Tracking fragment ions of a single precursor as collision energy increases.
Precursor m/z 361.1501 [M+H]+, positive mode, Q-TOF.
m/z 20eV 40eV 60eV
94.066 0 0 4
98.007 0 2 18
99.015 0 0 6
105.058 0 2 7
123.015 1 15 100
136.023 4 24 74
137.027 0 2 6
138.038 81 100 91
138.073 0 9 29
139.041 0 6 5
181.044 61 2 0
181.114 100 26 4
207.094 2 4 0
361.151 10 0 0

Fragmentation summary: 181.114 C10H14FN2+; 181.044 C8H9N2OS+; 138.073 C8H9FN+. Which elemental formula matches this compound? C18H21FN4OS. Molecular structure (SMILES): O=C(NC(c1nccs1)C1CC1)N1CCN(c2ccccc2F)CC1.
